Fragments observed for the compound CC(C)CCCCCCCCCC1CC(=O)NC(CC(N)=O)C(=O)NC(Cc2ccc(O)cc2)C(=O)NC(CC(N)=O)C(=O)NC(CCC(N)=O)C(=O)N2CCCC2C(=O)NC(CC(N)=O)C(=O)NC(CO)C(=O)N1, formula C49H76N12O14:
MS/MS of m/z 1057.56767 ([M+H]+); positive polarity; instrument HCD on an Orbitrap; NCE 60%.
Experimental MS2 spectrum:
large [above 30% of base peak] | 70.06483	136.07559	198.22160
medium [5-30%] | 70.02837	84.04411	87.05495	91.05399	125.07064	146.05995	167.08153	188.07095	212.10336	233.09132
